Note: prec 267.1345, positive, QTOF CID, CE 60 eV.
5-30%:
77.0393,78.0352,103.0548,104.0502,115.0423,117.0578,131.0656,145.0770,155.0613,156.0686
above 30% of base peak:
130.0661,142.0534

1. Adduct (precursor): [M+H]+
2. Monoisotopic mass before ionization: 266.1267
3. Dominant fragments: 156.0686 C10H8N2+; 155.0613 C10H7N2+; 142.0534 C9H6N2+
4. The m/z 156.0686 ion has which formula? C10H8N2+
5. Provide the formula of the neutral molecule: C13H18N2O4
6. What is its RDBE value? 6
7. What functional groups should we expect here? carboxylic acid; alcohol; aniline nitrogen; pyridine
8. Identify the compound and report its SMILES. CCOC1CC(O)(CNc2cccc(C(=O)O)n2)C1
